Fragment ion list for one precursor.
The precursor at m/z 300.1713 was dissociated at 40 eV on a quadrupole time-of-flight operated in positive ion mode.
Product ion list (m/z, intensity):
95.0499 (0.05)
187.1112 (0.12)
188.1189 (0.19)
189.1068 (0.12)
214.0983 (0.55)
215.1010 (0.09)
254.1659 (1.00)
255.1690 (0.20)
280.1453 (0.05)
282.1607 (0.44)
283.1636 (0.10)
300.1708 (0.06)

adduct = [M+H]+
neutral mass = 299.1634
precursor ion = C17H22N3O2+
fragments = 282.1607 C17H20N3O+; 254.1659 C16H20N3+; 214.0983 C12H12N3O+
neutral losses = H2O (water) to 282.1607
formula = C17H21N3O2
rdbe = 9
groups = amide, alcohol, benzene ring, imidazole
smiles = Cn1c(C2CC2)nc2cc(NC(=O)C3(O)CCCC3)ccc21
